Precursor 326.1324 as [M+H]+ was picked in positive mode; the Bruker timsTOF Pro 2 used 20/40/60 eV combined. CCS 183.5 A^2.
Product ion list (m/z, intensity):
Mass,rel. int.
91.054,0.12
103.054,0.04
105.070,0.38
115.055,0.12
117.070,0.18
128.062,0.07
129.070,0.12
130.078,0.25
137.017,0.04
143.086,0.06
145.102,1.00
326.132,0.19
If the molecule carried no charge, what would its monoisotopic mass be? 325.1249. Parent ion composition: C18H20N3OS+. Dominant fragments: 145.102 C11H13+; 130.078 C10H10+; 129.070 C10H9+; 128.062 C10H8+; 117.070 C9H9+; 115.055 C9H7+; 105.070 C8H9+; 91.054 C7H7+. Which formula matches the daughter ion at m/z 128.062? C10H8+. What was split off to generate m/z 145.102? C7H7N3OS. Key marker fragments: 91.054 = benzyl/tropylium. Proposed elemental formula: C18H19N3OS. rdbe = 11. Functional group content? amide; benzene ring; imidazole; thiazole. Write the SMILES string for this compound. Cc1ccccc1C(NC(=O)Cc1cn2ccsc2n1)C1CC1. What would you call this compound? N-[cyclopropyl(2-methylphenyl)methyl]-2-{imidazo[2,1-b][1,3]thiazol-6-yl}acetamide.
